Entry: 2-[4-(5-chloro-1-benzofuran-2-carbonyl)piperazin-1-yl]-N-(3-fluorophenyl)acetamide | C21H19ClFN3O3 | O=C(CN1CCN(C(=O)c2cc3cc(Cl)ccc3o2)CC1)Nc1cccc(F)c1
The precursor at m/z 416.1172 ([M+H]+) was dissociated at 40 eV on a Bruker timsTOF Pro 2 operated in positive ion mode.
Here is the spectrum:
97.076 / 49
98.084 / 156
99.092 / 157
165.011 / 74
178.990 / 891
222.032 / 999
248.048 / 408
277.074 / 764
Collision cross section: 209.4
